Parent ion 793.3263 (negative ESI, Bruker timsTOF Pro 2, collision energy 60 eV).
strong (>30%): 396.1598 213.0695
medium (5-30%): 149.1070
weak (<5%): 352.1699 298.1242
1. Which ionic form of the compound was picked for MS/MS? [2M-H]-
2. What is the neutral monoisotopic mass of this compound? 397.1671
3. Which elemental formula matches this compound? C18H27N3O5S
4. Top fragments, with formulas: 396.1598 C18H26N3O5S-, 213.0695 C9H13N2O2S-, 149.1070 C9H13N2-
5. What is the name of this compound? 1-{[1-(cyclopropylmethyl)-2-ethyl-1H-imidazol-4-yl]sulfonyl}-3-(oxolan-2-yl)pyrrolidine-2-carboxylic acid
6. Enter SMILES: C1(C2CCN(S(=O)(=O)c3cn(CC4CC4)c(CC)n3)C2C(=O)O)CCCO1
